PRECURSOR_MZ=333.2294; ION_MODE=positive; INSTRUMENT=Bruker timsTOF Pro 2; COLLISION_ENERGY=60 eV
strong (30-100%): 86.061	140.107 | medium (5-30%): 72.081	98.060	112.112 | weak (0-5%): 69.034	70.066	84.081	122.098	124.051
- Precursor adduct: [M+H]+
- From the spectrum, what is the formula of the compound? C18H28N4O2
- Propose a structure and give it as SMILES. Cc1c(NC(=O)C(C(C)C)N2CCCC2=O)cnn1C1CCCC1
